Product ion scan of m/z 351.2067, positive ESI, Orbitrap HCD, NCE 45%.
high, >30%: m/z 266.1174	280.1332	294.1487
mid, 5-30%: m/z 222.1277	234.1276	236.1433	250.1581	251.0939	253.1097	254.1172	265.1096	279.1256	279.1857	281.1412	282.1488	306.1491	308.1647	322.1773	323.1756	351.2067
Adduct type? [M+H]+. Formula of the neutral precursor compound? C22H26N2O2. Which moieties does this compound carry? ester, tertiary amine, benzene ring, indole, piperidine. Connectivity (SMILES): CCOC(=O)C1=CC2(CC)CCCN3CCc4c(n1c1ccccc41)C32. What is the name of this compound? vinpocetine. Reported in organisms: Catharanthus roseus.
